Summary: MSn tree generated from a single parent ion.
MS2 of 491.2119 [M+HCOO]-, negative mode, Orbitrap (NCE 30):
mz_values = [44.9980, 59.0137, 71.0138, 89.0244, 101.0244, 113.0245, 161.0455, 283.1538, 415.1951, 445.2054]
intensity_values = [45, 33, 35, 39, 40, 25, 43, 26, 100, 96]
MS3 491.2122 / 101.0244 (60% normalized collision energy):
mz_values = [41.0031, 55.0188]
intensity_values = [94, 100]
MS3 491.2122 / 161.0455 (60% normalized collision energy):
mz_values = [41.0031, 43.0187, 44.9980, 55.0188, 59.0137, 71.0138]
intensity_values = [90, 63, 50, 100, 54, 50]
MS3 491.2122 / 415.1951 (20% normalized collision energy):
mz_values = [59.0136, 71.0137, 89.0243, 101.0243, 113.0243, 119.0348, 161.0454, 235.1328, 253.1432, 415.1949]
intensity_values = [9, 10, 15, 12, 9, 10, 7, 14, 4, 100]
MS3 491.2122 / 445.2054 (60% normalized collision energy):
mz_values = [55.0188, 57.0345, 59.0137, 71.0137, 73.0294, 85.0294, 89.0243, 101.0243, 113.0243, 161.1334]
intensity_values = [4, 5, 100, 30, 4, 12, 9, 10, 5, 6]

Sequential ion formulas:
C22H35O12-, minus C18H30O9 gives C4H5O3-
C22H35O12-, minus C16H26O7 gives C6H9O5-
C22H35O12-, minus C2H4O3 gives C20H31O9-
C22H35O12-, minus CH2O2 gives C21H33O10-
Question: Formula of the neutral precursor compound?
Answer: C21H34O10
Question: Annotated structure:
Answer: CC(=O)C1CC(C(C)(C)OC2OC(CO)C(O)C(O)C2O)CCC2(CO)OC(=O)CC12
